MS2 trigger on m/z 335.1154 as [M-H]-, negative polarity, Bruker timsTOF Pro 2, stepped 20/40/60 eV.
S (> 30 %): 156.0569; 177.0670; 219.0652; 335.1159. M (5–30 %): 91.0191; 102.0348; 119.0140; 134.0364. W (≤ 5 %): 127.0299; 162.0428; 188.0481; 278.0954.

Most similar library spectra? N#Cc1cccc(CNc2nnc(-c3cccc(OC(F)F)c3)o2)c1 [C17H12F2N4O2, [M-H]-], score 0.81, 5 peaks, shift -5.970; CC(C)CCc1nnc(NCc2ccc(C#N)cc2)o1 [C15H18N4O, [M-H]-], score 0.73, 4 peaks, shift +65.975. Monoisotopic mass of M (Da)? 336.1222. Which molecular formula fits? C18H16N4O3. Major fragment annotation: 177.0670 C9H9N2O2-, 156.0569 C9H6N3-, 102.0348 C7H4N-. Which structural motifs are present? methoxy; nitrile; benzene ring. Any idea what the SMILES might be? c1(OC)c(OC)cccc1-c1nnc(NCc2cccc(C#N)c2)o1. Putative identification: 3-({[5-(2,3-dimethoxyphenyl)-1,3,4-oxadiazol-2-yl]amino}methyl)benzonitrile.
